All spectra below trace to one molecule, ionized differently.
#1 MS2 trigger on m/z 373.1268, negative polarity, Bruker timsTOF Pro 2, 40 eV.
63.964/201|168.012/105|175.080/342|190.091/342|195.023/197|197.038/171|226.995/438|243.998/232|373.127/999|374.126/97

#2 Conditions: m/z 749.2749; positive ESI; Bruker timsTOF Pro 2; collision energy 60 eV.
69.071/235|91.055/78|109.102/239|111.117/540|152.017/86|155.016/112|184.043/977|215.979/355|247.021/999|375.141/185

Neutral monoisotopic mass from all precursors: 374.1341 from 373.1268 as [M-H]-, 374.1338 from 749.2749 as [2M+H]+.
formula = C16H26N2O4S2
fragments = from the [M-H]- precursor, 243.998 C8H8N2O3S2-; 197.038 C8H9N2O2S-; 190.091 C8H16NO2S-; 175.080 C8H15O2S-; 63.964 O2S-
smiles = CNS(=O)(=O)c1cccc(CNS(=O)(=O)CC2(C)CCCCC2)c1
